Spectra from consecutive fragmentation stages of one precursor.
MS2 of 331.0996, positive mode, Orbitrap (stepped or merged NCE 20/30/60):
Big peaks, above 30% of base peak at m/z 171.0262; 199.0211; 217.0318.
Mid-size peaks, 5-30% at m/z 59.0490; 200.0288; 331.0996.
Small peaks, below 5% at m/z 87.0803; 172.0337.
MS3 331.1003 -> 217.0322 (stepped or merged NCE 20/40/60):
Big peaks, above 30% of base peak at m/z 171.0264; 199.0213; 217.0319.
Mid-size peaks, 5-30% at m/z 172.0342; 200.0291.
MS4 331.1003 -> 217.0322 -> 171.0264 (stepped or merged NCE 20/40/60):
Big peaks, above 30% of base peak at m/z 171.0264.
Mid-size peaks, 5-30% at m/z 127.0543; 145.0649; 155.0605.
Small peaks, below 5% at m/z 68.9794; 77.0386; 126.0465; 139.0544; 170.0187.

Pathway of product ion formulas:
C18H19O4S+ -(C6H10O2)-> C12H9O2S+ -(CH2O2)-> C11H7S+
Q: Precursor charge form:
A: [M+H]+
Q: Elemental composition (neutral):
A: C18H18O4S
Q: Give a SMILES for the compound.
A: CCOC(=O)C(C)(C)Oc1cccc2c3ccccc3[s+]([O-])c12
